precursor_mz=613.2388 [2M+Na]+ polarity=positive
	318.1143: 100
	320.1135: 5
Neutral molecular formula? C15H21NO3S. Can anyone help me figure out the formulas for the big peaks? 318.1143 C15H21NNaO3S+. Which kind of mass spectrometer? Bruker timsTOF Pro 2. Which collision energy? 40 eV. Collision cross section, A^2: 236.0.
